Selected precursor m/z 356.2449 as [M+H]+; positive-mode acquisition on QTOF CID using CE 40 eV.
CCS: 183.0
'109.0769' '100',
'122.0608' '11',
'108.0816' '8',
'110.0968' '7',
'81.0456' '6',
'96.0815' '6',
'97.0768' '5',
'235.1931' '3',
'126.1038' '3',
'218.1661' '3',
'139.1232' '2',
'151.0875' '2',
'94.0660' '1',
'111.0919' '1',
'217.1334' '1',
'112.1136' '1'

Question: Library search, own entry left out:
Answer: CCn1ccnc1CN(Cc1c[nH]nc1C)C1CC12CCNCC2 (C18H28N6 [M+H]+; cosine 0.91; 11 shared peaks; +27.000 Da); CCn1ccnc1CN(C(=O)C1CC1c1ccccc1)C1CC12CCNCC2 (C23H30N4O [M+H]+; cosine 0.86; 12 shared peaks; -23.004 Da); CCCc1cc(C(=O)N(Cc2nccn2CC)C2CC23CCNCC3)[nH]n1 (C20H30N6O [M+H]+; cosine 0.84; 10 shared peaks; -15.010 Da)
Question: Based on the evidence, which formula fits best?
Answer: C20H29N5O
Question: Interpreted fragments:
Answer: 122.0608 C7H8NO+; 109.0769 C6H9N2+; 108.0816 C7H10N+
Question: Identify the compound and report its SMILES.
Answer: CCn1ccnc1CN(Cc1nc(C)ccc1O)C1CC12CCNCC2
